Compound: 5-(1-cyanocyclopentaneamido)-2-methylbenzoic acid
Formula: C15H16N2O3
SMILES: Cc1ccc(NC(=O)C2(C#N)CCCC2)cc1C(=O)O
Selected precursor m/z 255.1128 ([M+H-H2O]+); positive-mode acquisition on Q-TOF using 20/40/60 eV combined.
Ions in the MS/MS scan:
TALL, above 30% of base peak: 255.1134 [C15H15N2O2+]
MEDIUM, 5-30%: 67.0543 [C5H7+],227.1184 [C14H15N2O+],94.0650 [C6H8N+],213.0661 [C12H9N2O2+],184.1126 [C13H14N+],132.0447 [C8H6NO+],77.0384 [C6H5+],212.1070 [C14H14NO+],104.0494 [C7H6N+],133.0517 [C8H7NO+],106.0652 [C7H8N+],107.0490 [C7H7O+],160.0399 [C9H6NO2+],146.0605 [C9H8NO+]
SHORT, below 5%: 65.0387 [C5H5+],200.1086 [C13H14NO+],185.0715 [C11H9N2O+],198.0913 [C13H12NO+]
CCS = 163.6
